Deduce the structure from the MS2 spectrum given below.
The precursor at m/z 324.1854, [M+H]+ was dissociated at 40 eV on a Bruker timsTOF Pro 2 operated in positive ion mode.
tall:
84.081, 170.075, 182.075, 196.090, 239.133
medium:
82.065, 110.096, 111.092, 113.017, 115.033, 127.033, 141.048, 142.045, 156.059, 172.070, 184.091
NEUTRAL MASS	323.1780
PRECURSOR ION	C15H26N5OS+
FRAGMENTS	239.133 C11H19N4S+, 170.075 C7H12N3S+, 84.081 C5H10N+
FORMULA	C15H25N5OS
RDBE	6
GROUPS	amide; tertiary amine; aniline nitrogen
SMILES	CCc1nsc(N2CCCN(C(C)C(=O)NC3CC3)CC2)n1
